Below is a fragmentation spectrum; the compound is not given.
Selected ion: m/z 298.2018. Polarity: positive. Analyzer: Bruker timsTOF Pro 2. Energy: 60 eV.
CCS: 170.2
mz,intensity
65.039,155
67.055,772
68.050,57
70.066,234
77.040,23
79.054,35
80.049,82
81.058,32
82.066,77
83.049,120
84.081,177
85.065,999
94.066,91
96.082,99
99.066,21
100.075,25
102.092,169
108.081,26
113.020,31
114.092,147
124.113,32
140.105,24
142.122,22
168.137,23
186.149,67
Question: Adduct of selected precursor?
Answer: [M+H]+
Question: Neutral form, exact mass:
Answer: 297.1940
Question: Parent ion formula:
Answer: C16H28NO4+
Question: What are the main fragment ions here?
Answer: 85.065 C5H9O+, 70.066 C4H8N+, 67.055 C5H7+
Question: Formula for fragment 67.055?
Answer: C5H7+
Question: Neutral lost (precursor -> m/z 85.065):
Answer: C11H19NO3
Question: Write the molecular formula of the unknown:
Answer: C16H27NO4
Question: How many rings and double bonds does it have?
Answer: 4
Question: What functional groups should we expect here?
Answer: amide
Question: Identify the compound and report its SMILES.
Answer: O=C(C1CCOCC1)N(CC1CCCO1)CC1CCCO1
Question: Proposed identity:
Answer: N,N-bis[(oxolan-2-yl)methyl]oxane-4-carboxamide
